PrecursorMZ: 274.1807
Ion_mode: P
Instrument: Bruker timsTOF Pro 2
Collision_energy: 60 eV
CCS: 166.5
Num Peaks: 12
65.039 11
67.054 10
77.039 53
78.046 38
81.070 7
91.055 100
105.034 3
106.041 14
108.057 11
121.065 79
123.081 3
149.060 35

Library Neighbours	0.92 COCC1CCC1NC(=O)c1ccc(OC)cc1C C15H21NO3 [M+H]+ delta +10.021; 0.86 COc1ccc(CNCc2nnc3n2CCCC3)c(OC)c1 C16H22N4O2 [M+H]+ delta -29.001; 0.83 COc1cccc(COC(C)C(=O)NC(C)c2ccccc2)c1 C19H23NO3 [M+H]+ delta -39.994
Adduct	[M+H-H2O]+
Formula	C17H25NO3
Precursor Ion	C17H24NO2+
Fragments	121.065 C8H9O+; 91.055 C7H7+; 77.039 C6H5+
Name	N-[(1-hydroxycycloheptyl)methyl]-4-methoxy-2-methylbenzamide
Smiles	OC1(CNC(=O)c2ccc(OC)cc2C)CCCCCC1
